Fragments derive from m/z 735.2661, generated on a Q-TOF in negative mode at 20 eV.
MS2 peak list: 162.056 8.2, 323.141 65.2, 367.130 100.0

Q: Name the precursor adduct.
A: [2M-H]-
Q: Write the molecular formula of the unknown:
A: C20H20N2O5
Q: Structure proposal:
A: CC1Oc2ccccc2N(CCC(=O)NC(C(=O)O)c2ccccc2)C1=O
